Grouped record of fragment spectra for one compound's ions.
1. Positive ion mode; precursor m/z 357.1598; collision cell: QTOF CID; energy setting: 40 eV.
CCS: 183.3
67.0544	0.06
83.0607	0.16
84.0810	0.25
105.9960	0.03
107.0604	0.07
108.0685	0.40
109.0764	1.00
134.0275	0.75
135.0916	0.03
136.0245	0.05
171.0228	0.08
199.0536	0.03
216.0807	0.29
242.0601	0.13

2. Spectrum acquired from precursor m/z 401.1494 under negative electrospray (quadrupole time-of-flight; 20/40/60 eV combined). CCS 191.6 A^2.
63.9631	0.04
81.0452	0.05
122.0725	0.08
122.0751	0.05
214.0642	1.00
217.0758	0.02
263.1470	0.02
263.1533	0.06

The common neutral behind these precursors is 356.1525 from 357.1598 as [M+H]+, 356.1512 from 401.1494 as [M+HCOO]-.
FORMULA: C15H24N4O4S
FRAGMENTS: from the [M+HCOO]- precursor, 214.0642 C8H12N3O2S-; 122.0725 C6H8N3-; 81.0452 C4H5N2-; 63.9631 O2S-
SMILES: COC1(CNC(=O)N2CCS(=O)(=O)CC2c2cnn(C)c2)CCC1
